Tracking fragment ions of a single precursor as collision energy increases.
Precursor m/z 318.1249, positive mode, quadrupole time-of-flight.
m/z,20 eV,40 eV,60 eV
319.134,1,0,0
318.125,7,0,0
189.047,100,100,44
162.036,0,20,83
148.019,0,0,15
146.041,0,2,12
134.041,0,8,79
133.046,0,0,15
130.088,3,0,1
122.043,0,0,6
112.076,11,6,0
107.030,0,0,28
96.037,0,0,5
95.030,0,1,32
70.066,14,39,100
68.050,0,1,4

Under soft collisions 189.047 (C10H6FN2O+) leads; under hard collisions 70.066 (C4H8N+) leads.
{"adduct": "[M+H]+", "formula": "C16H16FN3O3", "name": "1-acetylpyrrolidin-3-yl 3-(4-fluorophenyl)-1H-pyrazole-4-carboxylate", "smiles": "CC(=O)N1CCC(OC(=O)c2c[nH]nc2-c2ccc(F)cc2)C1"}
